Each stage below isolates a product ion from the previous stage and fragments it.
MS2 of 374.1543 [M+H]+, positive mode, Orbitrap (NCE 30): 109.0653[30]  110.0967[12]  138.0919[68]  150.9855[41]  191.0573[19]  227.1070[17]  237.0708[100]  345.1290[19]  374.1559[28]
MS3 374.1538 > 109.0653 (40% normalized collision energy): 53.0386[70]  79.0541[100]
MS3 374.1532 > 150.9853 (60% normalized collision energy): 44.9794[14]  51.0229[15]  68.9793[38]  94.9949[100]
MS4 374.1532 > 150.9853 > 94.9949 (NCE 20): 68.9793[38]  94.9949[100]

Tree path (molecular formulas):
C19H24N3O3S+ -(C12H15N3O2S)-> C7H9O+
C19H24N3O3S+ -(C12H21N3O)-> C7H3O2S+ -(C2O2)-> C5H3S+
Which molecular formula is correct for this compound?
C19H23N3O3S
Which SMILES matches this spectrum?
O=C(c1cc2occc2s1)N1CCN(C(=O)C2CC23CCNCC3)CC1
